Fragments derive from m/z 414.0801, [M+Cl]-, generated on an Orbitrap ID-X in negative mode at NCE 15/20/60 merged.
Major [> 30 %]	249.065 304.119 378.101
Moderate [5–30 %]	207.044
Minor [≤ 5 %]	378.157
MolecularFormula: C19H17N5O2S. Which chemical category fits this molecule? Phenylpyridines. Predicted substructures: amide; nitrile; thioether; benzene ring; pyridine. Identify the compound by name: BAY 60-6583. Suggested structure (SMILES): N#Cc1c(N)nc(SCC(N)=O)c(C#N)c1-c1ccc(OCC2CC2)cc1.
